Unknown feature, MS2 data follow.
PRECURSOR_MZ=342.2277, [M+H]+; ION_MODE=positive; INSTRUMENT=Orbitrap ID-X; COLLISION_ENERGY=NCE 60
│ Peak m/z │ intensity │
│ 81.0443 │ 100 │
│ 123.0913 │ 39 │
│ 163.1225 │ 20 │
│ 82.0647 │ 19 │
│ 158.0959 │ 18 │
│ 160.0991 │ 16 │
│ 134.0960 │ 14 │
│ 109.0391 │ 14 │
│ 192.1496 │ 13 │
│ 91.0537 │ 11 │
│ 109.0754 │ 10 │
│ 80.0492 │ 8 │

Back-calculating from [M+H]+, 342.2277 - 1.0073 yields a neutral mass of 341.2204 Da.
Tolerance 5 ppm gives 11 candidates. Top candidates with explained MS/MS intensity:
C14H27F4N5 +0.5 ppm, 12%
C18H31NO5 +0.6 ppm, 18%
C19H35NS2 -2.0 ppm, 18%
C19H27N5O -3.3 ppm, 95%
C19H32FNOS +4.6 ppm, 18%
Only C19H27N5O explains m/z 81.0443, assigning it to C4H5N2+; C18H31NO5 does not.
Looks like C19H27N5O is the answer: fragments fit, -3.3 ppm, RDBE 9.
Fragment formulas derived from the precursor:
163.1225 C10H15N2+, loss of C9H13N3O
160.0991 C10H12N2+, loss of C9H16N3O
158.0959 C11H12N+, loss of C8H16N4O
134.0960 C9H12N+, loss of C10H16N4O
123.0913 C7H11N2+, loss of C12H17N3O
82.0647 C5H8N+, loss of C14H20N4O
81.0443 C4H5N2+, loss of C15H23N3O
Substructure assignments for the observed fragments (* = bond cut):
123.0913 *Cc1ccn(C(C)C)n1
81.0443 *Cc1ccn(*)n1
Correct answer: CC(C)n1ccc(CC(=O)N2CCc3nc(C(C)(C)C)ncc3C2)n1 with formula C19H27N5O
